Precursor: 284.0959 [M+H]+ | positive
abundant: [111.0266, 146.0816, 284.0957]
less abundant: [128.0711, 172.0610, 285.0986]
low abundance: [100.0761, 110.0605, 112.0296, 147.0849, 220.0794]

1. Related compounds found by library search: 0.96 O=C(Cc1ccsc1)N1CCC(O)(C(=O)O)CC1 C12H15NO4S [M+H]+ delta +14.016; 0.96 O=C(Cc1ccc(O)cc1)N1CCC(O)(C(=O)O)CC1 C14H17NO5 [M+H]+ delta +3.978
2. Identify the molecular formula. C13H17NO4S
3. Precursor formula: C13H18NO4S+
4. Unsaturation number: 6
5. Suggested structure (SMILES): Cc1ccc(CC(=O)N2CCC(O)(C(=O)O)CC2)s1
6. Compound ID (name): 4-hydroxy-1-[2-(5-methylthiophen-2-yl)acetyl]piperidine-4-carboxylic acid
7. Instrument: Bruker timsTOF Pro 2
8. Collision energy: 20 eV
9. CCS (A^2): 165.1
